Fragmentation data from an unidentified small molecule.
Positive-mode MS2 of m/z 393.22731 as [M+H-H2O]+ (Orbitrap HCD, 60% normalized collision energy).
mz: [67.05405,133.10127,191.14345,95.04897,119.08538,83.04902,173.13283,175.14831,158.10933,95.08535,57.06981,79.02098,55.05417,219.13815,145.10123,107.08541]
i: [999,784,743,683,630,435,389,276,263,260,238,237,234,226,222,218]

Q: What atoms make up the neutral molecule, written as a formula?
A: C22H34O7
Q: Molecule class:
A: Lipids and lipid-like molecules > Prenol lipids > Triterpenoids
Q: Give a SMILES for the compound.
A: C1CC(O)C2(C)C(C(O)C(OC(C)=O)C3(C)OC(C)(C=C)CC(=O)C32O)C1(C)C
Q: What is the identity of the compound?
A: forskolin
